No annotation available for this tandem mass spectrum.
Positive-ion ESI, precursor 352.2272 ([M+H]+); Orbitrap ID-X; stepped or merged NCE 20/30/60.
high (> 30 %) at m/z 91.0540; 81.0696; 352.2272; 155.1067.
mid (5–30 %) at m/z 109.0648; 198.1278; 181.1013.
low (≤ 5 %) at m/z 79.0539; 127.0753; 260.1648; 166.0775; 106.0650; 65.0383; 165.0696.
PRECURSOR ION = C23H30NO2+
FRAGMENTS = 155.1067 C9H15O2+; 91.0540 C7H7+; 81.0696 C6H9+
DIAGNOSTIC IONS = 91.0540 = benzyl/tropylium
FORMULA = C23H29NO2
SMILES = CCOC(=O)C1CCC(N(Cc2ccccc2)Cc2ccccc2)CC1
NAME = ethyl 4-(dibenzylamino)cyclohexanecarboxylate
